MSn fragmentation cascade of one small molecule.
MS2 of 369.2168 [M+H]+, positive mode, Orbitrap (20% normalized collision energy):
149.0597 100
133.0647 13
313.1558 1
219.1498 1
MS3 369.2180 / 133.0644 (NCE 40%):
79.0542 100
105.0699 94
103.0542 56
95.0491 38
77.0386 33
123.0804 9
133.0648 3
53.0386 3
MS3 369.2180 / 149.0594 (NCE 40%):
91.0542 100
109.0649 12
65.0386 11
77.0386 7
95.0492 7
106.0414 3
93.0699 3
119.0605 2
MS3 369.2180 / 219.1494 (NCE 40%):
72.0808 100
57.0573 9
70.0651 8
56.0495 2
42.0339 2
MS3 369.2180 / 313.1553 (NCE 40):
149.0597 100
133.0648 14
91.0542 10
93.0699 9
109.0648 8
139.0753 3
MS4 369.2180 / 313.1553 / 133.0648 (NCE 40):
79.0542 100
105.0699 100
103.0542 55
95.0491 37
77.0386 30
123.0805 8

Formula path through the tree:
C22H29N2O3+, minus C13H20N2O2 gives C9H9O+
C22H29N2O3+, minus C13H20N2O gives C9H9O2+
C22H29N2O3+, minus C9H10O2 gives C13H19N2O+
C22H29N2O3+, minus C4H8 gives C18H21N2O3+, minus C9H12N2O2 gives C9H9O+
Formula: C22H28N2O3
Class: Benzenoids > Benzene and substituted derivatives > Benzoic acids and derivatives
Smiles: c1(C(=O)NN(C(=O)c2cc(C)cc(C)c2)C(C)(C)C)cccc(OC)c1C
Name: Methoxyfenozide
